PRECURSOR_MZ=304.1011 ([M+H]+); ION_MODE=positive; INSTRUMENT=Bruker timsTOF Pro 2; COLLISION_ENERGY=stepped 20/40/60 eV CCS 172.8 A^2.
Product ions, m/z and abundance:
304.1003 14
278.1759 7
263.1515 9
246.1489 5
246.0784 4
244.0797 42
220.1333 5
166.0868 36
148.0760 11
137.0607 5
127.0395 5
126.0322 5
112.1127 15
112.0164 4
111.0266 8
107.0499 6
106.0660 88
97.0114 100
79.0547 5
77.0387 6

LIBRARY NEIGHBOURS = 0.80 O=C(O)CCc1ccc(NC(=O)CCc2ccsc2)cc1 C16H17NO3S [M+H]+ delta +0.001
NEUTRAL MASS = 303.0929
CANDIDATE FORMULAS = C16H17NO3S (+3.0 ppm), C14H19F2NS2 (+3.7 ppm), C7H22N5O2PS2 (-4.7 ppm), C8H16ClF2N5O3 (+9.4 ppm); 45 CHNOPSFCl formulas within 10 ppm
FORMULA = C16H17NO3S
FRAGMENTS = 244.0797 C14H14NOS+; 106.0660 C7H8N+; 97.0114 C5H5S+
SMILES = O=C(O)CCc1ccc(NC(=O)CCc2cccs2)cc1
